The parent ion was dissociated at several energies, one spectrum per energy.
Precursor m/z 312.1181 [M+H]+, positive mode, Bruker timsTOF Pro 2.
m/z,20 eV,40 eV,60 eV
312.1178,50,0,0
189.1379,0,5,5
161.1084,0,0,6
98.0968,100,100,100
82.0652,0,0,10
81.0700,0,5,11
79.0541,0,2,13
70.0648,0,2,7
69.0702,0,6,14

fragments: 98.0968 C6H12N+, 81.0700 C6H9+, 79.0541 C6H7+, 69.0702 C5H9+
formula: C14H18FN3O2S
smiles: N#Cc1cc(F)cc(S(=O)(=O)N(C)C2CCCNCC2)c1
